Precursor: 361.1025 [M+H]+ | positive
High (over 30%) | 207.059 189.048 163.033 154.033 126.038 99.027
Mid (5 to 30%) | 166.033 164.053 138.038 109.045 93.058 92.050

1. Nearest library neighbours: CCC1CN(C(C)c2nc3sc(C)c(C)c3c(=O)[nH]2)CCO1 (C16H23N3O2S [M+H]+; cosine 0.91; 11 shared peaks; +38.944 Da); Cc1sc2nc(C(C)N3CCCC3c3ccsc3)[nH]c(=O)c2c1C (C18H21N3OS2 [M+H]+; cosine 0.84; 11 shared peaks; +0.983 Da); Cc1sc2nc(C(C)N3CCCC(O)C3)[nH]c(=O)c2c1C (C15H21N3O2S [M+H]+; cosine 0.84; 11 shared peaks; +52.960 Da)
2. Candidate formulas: C18H17FN2O3S (+2.3 ppm), C21H16N2O2S (+5.5 ppm), C17H16F4O4 (-9.0 ppm); 124 CHNOPSFCl formulas within 10 ppm
3. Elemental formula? C18H17FN2O3S
4. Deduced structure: Cc1sc2nc(C(C)OC(=O)Cc3ccc(F)cc3)[nH]c(=O)c2c1C
5. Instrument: Bruker timsTOF Pro 2
6. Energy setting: 60 eV
7. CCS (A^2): 256.1
